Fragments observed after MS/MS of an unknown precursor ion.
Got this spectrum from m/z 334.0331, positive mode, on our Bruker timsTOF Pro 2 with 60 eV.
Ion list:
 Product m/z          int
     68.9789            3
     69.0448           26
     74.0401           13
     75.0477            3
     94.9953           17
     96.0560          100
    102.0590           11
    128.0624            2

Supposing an [M+H]+ ion, M works out to 334.0331 - 1.0073 = 333.0258 Da.
The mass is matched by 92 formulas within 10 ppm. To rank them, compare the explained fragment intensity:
C10H12Cl2F3N3O2 -0.1 ppm, 100%
C9H6F3N7O2S +0.7 ppm, 100%
C11H12FN3O4S2 +1.5 ppm, 100%
C8H8ClF4N5O3 +1.9 ppm, 100%
C12H8FN7S2 -2.5 ppm, 100%
Equal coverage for C11H12FN3O4S2 and C12H8FN7S2 in the MS/MS; the formula we report is C11H12FN3O4S2 (+1.5 ppm, RDBE 7).
What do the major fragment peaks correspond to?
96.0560 C4H6N3+, loss of C7H7FO4S2
94.9953 C5H3S+, loss of C6H10FN3O4S
69.0448 C3H5N2+, loss of C8H8FNO4S2
Assigned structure Cc1cc(S(=O)(=O)Nc2cnn(CCF)c2)sc1C(=O)O; molecular formula C11H12FN3O4S2.
